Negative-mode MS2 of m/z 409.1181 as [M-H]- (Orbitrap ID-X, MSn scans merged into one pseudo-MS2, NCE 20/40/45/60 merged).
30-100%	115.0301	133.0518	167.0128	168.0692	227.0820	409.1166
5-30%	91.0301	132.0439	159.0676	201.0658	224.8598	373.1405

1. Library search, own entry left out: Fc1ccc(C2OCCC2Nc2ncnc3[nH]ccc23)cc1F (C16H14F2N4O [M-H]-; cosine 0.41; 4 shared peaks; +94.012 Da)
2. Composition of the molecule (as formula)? C20H19ClN6O2
3. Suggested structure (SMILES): COC(=O)c1ccc2nc(C3CCN(c4ncnc5[nH]cc(Cl)c45)CC3)[nH]c2c1
